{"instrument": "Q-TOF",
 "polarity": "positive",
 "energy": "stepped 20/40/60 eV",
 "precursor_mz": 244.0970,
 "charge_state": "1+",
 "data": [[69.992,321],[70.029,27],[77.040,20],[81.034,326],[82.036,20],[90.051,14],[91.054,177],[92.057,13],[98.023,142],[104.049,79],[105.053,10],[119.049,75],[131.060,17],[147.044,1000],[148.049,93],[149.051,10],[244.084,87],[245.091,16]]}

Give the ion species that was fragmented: [M+H]+. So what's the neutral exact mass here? 243.0895. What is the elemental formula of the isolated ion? C14H14NO3+. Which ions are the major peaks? 147.044 C9H7O2+, 91.054 C7H7+, 81.034 C5H5O+. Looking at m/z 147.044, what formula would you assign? C9H7O2+. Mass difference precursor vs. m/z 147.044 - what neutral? C5H7NO. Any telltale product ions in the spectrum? 91.054 = benzyl/tropylium. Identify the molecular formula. C14H13NO3. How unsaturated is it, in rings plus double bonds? 9. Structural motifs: amide, benzene ring, furan. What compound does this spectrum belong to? N-[(furan-2-yl)methyl]-2,3-dihydro-1-benzofuran-5-carboxamide. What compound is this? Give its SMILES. C(=O)(NCc1ccco1)c1ccc2c(c1)CCO2.
